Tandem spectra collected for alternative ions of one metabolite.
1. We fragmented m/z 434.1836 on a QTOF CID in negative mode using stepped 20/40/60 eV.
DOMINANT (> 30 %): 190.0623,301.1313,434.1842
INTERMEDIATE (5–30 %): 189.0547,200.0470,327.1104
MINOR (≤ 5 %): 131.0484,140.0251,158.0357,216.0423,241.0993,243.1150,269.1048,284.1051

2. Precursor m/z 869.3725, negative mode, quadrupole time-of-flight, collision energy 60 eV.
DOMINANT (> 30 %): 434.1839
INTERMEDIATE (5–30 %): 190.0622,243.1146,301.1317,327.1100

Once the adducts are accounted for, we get 435.1909 from 434.1836 as [M-H]-; 435.1899 from 869.3725 as [2M-H]-.
Determine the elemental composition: C23H25N5O4. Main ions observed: from the [2M-H]- precursor, 434.1839 C23H24N5O4-, 327.1100 C16H15N4O4-, 301.1317 C15H17N4O3-, 243.1146 C14H15N2O2-, 190.0622 C9H8N3O2-. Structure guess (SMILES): c1ccccc1CNC(=O)NC1(C(=O)Nc2ccc3[nH]nc(C(=O)OC)c3c2)CCCC1. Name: methyl 5-{1-[(benzylcarbamoyl)amino]cyclopentaneamido}-1H-indazole-3-carboxylate.
